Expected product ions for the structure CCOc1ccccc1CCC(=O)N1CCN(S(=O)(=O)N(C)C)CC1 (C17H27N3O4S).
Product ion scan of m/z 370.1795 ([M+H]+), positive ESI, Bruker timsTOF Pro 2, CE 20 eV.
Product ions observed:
135.0806 / 8
149.0601 / 57
177.0915 / 33
194.0963 / 100
196.0930 / 6
370.1805 / 67
Ion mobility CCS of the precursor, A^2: 185.1
